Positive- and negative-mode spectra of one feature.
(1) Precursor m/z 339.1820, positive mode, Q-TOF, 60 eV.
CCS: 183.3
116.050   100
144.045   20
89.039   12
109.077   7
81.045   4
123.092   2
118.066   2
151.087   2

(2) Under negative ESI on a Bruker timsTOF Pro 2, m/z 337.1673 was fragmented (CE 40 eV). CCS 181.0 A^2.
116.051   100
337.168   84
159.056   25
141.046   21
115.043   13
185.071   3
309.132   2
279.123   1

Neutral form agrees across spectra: 338.1747 from 339.1820 as [M+H]+, 338.1746 from 337.1673 as [M-H]-.
Question: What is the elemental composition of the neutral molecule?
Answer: C19H22N4O2
Question: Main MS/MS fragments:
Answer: from the [M+H]+ precursor, 144.045 C9H6NO+; 116.050 C8H6N+; 109.077 C6H9N2+; 81.045 C4H5N2+
Question: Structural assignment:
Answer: CCn1cc(C2OCCCC2NC(=O)c2cccc3[nH]ccc23)cn1
